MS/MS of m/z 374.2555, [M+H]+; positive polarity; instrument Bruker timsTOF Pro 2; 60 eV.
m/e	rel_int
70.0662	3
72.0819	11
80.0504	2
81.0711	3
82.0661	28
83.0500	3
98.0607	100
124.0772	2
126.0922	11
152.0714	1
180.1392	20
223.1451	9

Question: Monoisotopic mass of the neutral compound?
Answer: 373.2478
Question: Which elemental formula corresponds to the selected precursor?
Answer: C20H32N5O2+
Question: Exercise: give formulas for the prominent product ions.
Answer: 180.1392 C11H18NO+; 126.0922 C7H12NO+; 98.0607 C5H8NO+; 82.0661 C5H8N+; 72.0819 C4H10N+
Question: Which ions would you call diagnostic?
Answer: 70.0662 = pyrrolinium (proline/pyrrolidine immonium)
Question: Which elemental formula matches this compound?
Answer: C20H31N5O2
Question: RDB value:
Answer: 8
Question: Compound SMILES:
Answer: N(C(=O)N1CCC(CC(=O)N2CCCC2)CC1)c1cnn(C(C)C2CC2)c1
